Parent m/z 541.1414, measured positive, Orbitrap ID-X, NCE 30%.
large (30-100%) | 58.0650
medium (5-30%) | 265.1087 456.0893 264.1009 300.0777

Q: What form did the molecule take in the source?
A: [M+H]+
Q: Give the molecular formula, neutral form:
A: C25H25ClN6O4S
Q: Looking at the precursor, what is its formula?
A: C25H26ClN6O4S+
Q: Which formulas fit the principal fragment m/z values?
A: 456.0893 C21H19ClN5O3S+; 265.1087 C15H13N4O+; 58.0650 C3H8N+
Q: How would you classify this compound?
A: Amino acids, peptides, and analogues
Q: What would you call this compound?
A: Pilaralisib
Q: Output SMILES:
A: COc1ccc(Cl)c(Nc2nc3ccccc3nc2NS(=O)(=O)c2cccc(NC(=O)C(C)(C)N)c2)c1
